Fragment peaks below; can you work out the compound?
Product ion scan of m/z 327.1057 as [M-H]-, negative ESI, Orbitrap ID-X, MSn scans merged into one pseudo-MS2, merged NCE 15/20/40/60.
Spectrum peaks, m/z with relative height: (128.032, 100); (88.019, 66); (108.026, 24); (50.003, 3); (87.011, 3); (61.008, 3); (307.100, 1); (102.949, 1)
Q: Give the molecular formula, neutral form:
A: C17H14F2N4O
Q: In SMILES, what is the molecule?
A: c1(-c2ccccc2)c(NC(=O)Nc2ccc(F)cc2F)cnn1C
